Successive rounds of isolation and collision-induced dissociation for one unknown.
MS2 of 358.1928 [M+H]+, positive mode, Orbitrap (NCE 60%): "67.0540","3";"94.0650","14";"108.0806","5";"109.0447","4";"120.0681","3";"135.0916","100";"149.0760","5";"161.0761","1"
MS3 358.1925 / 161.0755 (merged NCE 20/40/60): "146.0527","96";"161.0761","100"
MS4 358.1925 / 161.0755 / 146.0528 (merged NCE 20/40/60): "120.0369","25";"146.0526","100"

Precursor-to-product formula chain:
C20H25FN3O2+, minus C9H15N3O2 gives C11H10F+, minus CH3 gives C10H7F+
- Neutral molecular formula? C20H24FN3O2
- Can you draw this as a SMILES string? Cn1cc2c(n1)CCCC2NC(=O)C1(c2cccc(F)c2)CCOCC1
